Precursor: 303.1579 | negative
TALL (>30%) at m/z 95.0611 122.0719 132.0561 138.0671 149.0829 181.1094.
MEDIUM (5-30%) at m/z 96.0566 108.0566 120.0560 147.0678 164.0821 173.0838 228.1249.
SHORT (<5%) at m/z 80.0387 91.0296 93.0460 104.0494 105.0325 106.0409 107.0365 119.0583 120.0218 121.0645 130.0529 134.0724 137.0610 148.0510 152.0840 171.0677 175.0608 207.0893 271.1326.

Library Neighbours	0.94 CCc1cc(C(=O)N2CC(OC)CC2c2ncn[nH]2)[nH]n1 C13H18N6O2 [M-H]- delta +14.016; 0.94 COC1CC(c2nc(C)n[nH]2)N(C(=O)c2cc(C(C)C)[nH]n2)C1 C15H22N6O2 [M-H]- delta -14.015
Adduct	[M-H]-
Formula	C14H20N6O2
Precursor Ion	C14H19N6O2-
Fragments	181.1094 C8H13N4O-; 164.0821 C8H10N3O-; 149.0829 C7H9N4-; 138.0671 C6H8N3O-; 132.0561 C7H6N3-; 122.0719 C6H8N3-; 120.0560 C6H6N3-; 95.0611 C5H7N2-
Smiles	CCc1cc(C(=O)N2CC(OC)CC2c2nc(C)n[nH]2)[nH]n1
Name	5-[(2S,4R)-1-(3-ethyl-1H-pyrazole-5-carbonyl)-4-methoxypyrrolidin-2-yl]-3-methyl-1H-1,2,4-triazole
Instrument	Bruker timsTOF Pro 2
Collision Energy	40 eV
Ccs	177.4
